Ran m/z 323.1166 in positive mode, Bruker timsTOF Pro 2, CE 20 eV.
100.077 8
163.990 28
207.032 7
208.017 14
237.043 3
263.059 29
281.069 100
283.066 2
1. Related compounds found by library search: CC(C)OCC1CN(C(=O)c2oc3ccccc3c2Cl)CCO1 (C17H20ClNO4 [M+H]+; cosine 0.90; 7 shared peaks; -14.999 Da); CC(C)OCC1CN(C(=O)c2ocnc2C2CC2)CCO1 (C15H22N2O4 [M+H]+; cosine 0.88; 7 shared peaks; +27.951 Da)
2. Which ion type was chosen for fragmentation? [M+H]+
3. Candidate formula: C16H19ClN2O3
4. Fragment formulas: 281.069 C13H14ClN2O3+, 263.059 C13H12ClN2O2+, 208.017 C10H7ClNO2+, 163.990 C8H3ClNO+, 100.077 C5H10NO+
5. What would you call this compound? 4-chloro-3-{2-[(propan-2-yloxy)methyl]morpholine-4-carbonyl}benzonitrile
6. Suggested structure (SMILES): CC(C)OCC1CN(C(=O)c2cc(C#N)ccc2Cl)CCO1
